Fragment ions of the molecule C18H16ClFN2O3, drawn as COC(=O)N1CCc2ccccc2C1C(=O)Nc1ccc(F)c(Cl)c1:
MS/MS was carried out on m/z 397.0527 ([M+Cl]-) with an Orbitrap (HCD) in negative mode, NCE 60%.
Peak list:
41.998(0.07) "CNO-"; 52.019(0.15) "C3H2N-"; 115.055(0.36) "C9H7-"; 128.050(0.03) "C9H6N-"; 130.065(1.00) "C9H8N-"; 144.001(0.09) "C6H4ClFN-"; 158.060(0.29) "C10H8NO-"; 169.981(0.06); 286.043(0.02) "C16H10ClFNO-"; 301.054(0.06); 329.049(0.30) "C17H11ClFN2O2-"
